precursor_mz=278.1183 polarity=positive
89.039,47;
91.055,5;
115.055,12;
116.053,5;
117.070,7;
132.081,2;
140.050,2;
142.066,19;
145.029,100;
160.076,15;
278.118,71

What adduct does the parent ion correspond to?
[M+H]+
Formulas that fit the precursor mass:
C18H15NO2 (+2.7 ppm), C8H16FN7OS (-3.9 ppm), C13H16ClN5 (+5.8 ppm), C13H15F4NO (+7.4 ppm); 23 CHNOPSFCl formulas within 10 ppm
Formula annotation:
C18H15NO2
Fragmentation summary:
160.076 C10H10NO+; 145.029 C9H5O2+; 142.066 C10H8N+; 117.070 C9H9+; 115.055 C9H7+; 91.055 C7H7+; 89.039 C7H5+
Anyone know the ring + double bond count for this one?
12
Best-matching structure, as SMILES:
O=C(c1cc2ccccc2o1)N1CCc2ccccc2C1
Instrument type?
Bruker timsTOF Pro 2
Collision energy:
stepped 20/40/60 eV
CCS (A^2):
164.3
